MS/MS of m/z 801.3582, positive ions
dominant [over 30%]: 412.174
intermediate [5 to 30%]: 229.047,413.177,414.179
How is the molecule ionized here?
[2M+Na]+
Neutral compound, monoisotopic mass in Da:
389.1838
MolecularFormula:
C21H27NO6
Structure, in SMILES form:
COc1c(C)c2c(c(O)c1CC=C(C)CCC(=O)N1CCOCC1)C(=O)OC2
MS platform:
Bruker timsTOF Pro 2
Energy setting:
20/40/60 eV combined
Collision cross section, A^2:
272.8
